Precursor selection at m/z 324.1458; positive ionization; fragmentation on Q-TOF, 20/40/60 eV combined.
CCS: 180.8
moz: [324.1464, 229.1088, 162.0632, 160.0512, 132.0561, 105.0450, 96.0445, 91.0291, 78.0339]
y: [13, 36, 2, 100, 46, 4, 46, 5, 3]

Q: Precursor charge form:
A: [M+H]+
Q: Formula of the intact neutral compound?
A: C17H17N5O2
Q: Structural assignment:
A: Cn1cnc2cc(C(=O)N3CCC(Oc4ccncc4)C3)cnc21
